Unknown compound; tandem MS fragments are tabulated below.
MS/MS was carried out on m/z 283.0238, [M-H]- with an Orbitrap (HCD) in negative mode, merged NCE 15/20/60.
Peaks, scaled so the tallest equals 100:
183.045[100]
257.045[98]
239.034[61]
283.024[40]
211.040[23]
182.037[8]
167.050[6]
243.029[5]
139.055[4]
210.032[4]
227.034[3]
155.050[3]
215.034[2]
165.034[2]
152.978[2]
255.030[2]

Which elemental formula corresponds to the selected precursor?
C15H7O6-
Peak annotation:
239.034 C14H7O4-, 227.034 C13H7O4-, 211.040 C13H7O3-, 210.032 C13H6O3-, 183.045 C12H7O2-, 182.037 C12H6O2-, 167.050 C12H7O-
From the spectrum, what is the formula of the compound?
C15H8O6
Predicted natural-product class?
Polyketides; Polycyclic aromatic polyketides
2D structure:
O=C1c2cccc(O)c2C(=O)c2c(O)cc(C(=O)O)cc21
Chemical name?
Rhein
